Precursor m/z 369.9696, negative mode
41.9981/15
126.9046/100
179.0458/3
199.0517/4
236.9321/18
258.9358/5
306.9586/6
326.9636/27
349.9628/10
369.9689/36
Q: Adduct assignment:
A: [M-H]-
Q: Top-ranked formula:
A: C9H11FIN3O4
Q: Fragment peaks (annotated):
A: 349.9628 C9H9IN3O4-, 326.9636 C8H9FIN2O3-, 306.9586 C8H8IN2O3-, 258.9358 C7H4IN2O-, 236.9321 C5H3FIN2-, 199.0517 C8H8FN2O3-, 126.9046 I-, 41.9981 CNO-
Q: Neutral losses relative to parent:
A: FH (hydrogen fluoride) to 349.9628
Q: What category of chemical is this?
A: Pyrimidine nucleosides / Pyrimidine 2-deoxyribonucleosides
Q: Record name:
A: Fiacitabine
Q: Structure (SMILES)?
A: Nc1nc(=O)n(C2OC(CO)C(O)C2F)cc1I
Q: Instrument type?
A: Orbitrap ID-X
Q: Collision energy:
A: NCE 15%
